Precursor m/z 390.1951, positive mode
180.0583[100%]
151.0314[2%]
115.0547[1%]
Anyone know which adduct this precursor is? [M+H]+. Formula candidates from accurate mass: C21H28ClN3O2 (+2.1 ppm), C18H29ClF5N (-7.8 ppm), C22H31NOS2 (+8.0 ppm), C17H24ClN9 (+9.0 ppm); 77 CHNOPSFCl formulas within 10 ppm. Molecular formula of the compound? C21H28ClN3O2. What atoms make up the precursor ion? C21H29ClN3O2+. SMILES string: O=C(CN1CCc2c(Cl)cccc2C1)N1CCC(C(=O)N2CCCC2)CC1. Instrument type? Bruker timsTOF Pro 2. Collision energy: 40 eV. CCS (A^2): 189.8.
